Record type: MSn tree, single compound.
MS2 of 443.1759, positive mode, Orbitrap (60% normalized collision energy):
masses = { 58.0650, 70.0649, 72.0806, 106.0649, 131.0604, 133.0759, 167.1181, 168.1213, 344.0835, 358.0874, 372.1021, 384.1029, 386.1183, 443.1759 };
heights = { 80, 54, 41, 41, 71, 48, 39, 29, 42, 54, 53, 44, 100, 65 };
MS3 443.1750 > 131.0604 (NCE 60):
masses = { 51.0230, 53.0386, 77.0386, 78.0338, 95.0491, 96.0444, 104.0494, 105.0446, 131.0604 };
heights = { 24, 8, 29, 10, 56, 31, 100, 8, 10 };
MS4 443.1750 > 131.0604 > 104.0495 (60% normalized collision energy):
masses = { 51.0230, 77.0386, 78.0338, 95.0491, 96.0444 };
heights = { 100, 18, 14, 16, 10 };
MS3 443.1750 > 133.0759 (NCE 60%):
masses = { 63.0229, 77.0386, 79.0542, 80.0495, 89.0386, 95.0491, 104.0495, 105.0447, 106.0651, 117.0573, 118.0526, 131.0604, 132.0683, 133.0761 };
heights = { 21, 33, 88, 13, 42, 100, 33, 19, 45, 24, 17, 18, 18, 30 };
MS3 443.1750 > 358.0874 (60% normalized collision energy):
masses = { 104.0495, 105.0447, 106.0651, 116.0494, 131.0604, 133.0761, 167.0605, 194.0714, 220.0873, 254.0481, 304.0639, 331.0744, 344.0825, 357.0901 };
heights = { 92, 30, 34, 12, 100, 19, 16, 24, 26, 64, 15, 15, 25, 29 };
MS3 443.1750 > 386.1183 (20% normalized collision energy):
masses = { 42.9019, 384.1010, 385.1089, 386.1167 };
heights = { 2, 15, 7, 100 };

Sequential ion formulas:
C25H24ClN6+ -(C5H11N)-> C20H13ClN5+
C25H24ClN6+ -(C3H7N)-> C22H17ClN5+
{"adduct": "[M+H]+", "formula": "C25H23ClN6", "smiles": "CN1CCN(c2ccc3nc(-c4ccc5nc(-c6ccc(Cl)cc6)[nH]c5c4)[nH]c3c2)CC1"}
